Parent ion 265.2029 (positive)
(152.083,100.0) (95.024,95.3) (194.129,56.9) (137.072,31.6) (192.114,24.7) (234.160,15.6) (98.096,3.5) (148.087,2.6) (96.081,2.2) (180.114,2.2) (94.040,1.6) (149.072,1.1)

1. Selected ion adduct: [M+H]+
2. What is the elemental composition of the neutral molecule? C14H24N4O
3. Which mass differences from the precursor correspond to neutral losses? CH5N (methylamine) to 234.160
4. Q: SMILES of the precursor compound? CN1CCN(C(=O)c2ccn(C(C)C)n2)CC1(C)C
5. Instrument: Bruker timsTOF Pro 2
6. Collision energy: 40 eV
7. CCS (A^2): 165.2
